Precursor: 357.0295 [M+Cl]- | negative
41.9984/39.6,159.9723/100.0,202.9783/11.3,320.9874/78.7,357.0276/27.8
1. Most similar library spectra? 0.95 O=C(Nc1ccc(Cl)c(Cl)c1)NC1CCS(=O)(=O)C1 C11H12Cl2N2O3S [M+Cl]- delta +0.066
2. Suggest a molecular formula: C12H13F3N2O3S
3. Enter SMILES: O=S(=O)(C1CC1)N1CC(Oc2ccnc(C(F)(F)F)c2)C1
4. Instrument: Orbitrap ID-X, MSn scans merged into one pseudo-MS2
5. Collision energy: NCE 15/20/40/60 merged
